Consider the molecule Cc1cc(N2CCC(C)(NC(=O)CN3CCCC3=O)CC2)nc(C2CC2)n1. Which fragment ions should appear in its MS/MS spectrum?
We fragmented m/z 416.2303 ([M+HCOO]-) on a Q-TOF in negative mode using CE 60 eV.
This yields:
mz[148.0881] = 100
mz[181.0979] = 40
mz[245.1783] = 30
mz[370.2242] = 20
mz[271.1578] = 17
mz[141.0671] = 17
mz[228.1516] = 7
mz[106.0405] = 6
mz[370.2170] = 4
mz[96.0471] = 4
Collision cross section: 214.0
